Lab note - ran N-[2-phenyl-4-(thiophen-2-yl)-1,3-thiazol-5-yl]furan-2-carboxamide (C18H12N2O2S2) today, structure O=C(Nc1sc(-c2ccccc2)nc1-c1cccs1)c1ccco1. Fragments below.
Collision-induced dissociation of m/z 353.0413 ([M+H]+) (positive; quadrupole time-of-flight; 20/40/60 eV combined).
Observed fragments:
{"mz": [353.042, 95.013, 250.000, 122.007, 206.994, 178.999, 121.011, 258.029, 153.979, 285.016, 163.022], "h": [100, 72, 5, 5, 4, 4, 4, 3, 3, 3, 2], "ion": ["C18H13N2O2S2+", "C5H3O2+", "", "", "", "", "", "C13H10N2S2+", "", "C14H9N2OS2+", ""]}
